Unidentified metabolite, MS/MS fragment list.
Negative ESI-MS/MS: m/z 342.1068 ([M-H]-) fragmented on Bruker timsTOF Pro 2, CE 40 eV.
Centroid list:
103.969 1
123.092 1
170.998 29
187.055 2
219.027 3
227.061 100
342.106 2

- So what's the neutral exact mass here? 343.1137
- So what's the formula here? C13H21N5O2S2
- DBE: 6
- Which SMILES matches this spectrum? CC(C)Cc1nnc(NS(=O)(=O)c2cnn(C(C)(C)C)c2)s1
- Compound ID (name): 1-tert-butyl-N-[5-(2-methylpropyl)-1,3,4-thiadiazol-2-yl]-1H-pyrazole-4-sulfonamide
